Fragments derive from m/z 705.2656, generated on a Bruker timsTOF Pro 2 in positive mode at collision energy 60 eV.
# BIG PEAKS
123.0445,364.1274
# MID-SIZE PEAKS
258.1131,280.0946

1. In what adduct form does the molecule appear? [2M+Na]+
2. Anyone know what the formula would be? C18H19N3O4
3. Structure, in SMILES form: COc1ccccc1C(NC(=O)c1cc(C)oc1C)c1noc(C)n1
